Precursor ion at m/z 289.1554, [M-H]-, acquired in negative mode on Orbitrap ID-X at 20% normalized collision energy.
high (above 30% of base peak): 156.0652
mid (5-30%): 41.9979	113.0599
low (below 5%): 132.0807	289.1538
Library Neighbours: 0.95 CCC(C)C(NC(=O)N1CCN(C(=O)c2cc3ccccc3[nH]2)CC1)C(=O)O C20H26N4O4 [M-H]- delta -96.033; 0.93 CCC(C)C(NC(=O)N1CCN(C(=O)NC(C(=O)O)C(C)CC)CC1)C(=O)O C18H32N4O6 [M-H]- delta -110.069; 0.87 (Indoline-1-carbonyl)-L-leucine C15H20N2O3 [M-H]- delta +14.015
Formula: C16H22N2O3
Diagnostic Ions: 41.9979 = cyanate
Smiles: CCC(C)C(NC(=O)N1CCCc2ccccc21)C(=O)O
